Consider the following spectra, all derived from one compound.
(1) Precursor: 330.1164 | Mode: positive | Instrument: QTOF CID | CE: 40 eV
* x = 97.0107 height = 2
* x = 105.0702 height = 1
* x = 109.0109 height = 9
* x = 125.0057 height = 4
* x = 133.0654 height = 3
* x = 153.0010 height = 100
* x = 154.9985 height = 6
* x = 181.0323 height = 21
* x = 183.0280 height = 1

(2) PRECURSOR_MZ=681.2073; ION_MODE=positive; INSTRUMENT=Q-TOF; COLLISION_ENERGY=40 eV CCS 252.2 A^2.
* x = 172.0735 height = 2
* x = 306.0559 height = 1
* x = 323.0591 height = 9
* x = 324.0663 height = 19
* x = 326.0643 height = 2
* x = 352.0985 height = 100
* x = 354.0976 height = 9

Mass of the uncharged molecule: 329.1091 from 330.1164 as [M+H]+; 329.1090 from 681.2073 as [2M+Na]+.
FORMULA: C18H19NO3S
FRAGMENTS: from the [2M+Na]+ precursor, 352.0985 C18H19NNaO3S+, 324.0663 C16H15NNaO3S+
SMILES: CCS(=O)c1ccccc1C(=O)NC1c2ccccc2CC1O
